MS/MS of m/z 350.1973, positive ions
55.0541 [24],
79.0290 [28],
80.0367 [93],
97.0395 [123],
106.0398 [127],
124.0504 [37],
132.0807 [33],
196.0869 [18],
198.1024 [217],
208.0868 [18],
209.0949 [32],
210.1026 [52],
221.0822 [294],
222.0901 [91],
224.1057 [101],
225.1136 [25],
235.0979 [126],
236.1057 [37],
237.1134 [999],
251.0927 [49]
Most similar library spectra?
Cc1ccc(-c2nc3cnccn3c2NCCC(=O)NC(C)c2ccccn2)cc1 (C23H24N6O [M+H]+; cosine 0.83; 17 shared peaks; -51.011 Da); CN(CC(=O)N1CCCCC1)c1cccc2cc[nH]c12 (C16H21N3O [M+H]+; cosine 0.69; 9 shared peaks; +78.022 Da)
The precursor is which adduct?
[M+H]+
Theoretical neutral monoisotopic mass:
349.1903
Predicted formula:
C20H23N5O
What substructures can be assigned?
amide; benzene ring; imidazole
Please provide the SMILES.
Cc1ccc(-c2nc3cnccn3c2NCCC(=O)NCC2CC2)cc1
Identify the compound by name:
N-(CYCLOPROPYLMETHYL)-3-{[2-(4-METHYLPHENYL)IMIDAZO[1,2-A]PYRAZIN-3-YL]AMINO}PROPANAMIDE
MS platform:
Orbitrap ID-X
Collision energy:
NCE 60
